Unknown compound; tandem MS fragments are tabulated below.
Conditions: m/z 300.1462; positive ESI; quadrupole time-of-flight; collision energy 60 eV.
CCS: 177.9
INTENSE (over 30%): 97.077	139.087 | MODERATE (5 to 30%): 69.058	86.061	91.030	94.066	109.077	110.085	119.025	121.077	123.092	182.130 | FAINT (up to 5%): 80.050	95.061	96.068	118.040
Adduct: [M+H]+
Neutral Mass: 299.1382
Precursor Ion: C15H18N5O2+
Fragments: 139.087 C7H11N2O+, 119.025 C6H3N2O+, 110.085 C6H10N2+, 109.077 C6H9N2+, 97.077 C5H9N2+, 94.066 C6H8N+, 91.030 C5H3N2+, 86.061 C4H8NO+
Formula: C15H17N5O2
Rdbe: 10
Groups: amide; nitrile; morpholine; pyrazole
Smiles: Cc1n[nH]c(C)c1C1COCCN1C(=O)c1ccc(C#N)[nH]1
